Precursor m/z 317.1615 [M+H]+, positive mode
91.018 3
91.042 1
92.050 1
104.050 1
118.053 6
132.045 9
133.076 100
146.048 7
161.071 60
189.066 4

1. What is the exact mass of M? 316.1535
2. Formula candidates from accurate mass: C16H20N4O3 (+2.2 ppm), C13H24ClF3N2O (+4.1 ppm), C10H22F2N4O5 (-5.1 ppm), C15H24O7 (+6.4 ppm), C11H18F2N8O (-9.3 ppm); 36 CHNOPSFCl formulas within 10 ppm
3. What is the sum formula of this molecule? C16H20N4O3
4. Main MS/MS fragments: 189.066 C10H9N2O2+; 161.071 C9H9N2O+; 146.048 C8H6N2O+; 133.076 C8H9N2+; 132.045 C8H6NO+; 118.053 C7H6N2+
5. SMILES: CN(C)c1nc2cc(C(=O)NCCC3CCC(=O)N3)ccc2o1
6. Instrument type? Bruker timsTOF Pro 2
7. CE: 60 eV
8. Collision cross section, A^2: 170.6
